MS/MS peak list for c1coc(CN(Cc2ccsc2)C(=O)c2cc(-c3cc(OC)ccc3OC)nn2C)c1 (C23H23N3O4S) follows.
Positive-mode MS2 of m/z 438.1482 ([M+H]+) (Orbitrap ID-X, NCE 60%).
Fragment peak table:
strong (>30%): 97.0103 81.0331
medium (5-30%): 245.0923 231.0762 217.0971 203.0813 202.0736 176.0704 162.0547 53.0383
weak (<5%): 189.1015 180.0653 138.0003 122.0236
